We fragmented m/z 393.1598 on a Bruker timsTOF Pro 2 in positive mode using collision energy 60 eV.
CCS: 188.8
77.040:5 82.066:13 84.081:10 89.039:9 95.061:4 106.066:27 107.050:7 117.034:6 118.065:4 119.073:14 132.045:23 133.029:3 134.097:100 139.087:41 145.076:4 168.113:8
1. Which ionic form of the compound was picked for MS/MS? [M+H]+
2. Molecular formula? C18H24N4O4S
3. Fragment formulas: 139.087 C7H11N2O+; 134.097 C9H12N+; 132.045 C8H6NO+; 119.073 C8H9N+; 106.066 C7H8N+
4. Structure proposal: CCNS(=O)(=O)c1ccc(CC(=O)N2CCCC(c3nc(C)no3)C2)cc1
